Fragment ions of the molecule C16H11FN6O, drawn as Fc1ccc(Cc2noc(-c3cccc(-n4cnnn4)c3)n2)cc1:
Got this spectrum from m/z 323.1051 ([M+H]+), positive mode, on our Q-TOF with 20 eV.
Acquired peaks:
109.0452; 999 | 145.0400; 821 | 323.1056; 428 | 117.0452; 174 | 280.0885; 163 | 151.0674; 31 | 90.0346; 21
